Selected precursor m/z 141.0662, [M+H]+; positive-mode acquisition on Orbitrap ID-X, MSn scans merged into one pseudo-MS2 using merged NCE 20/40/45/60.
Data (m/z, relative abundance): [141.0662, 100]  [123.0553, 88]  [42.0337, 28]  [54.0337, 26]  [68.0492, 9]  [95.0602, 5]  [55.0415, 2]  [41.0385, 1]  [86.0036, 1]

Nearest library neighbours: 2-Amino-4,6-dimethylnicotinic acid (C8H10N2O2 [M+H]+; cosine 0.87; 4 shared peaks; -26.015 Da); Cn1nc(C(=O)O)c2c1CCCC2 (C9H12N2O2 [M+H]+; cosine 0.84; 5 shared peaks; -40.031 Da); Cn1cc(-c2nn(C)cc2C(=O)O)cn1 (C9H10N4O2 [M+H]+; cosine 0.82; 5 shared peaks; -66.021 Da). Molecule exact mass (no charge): 140.0586. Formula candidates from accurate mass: C6H8N2O2 (+2.5 ppm). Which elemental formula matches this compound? C6H8N2O2. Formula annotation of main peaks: 123.0553 C6H7N2O+, 95.0602 C5H7N2+. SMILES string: Cn1cc(C)c(C(=O)O)n1.
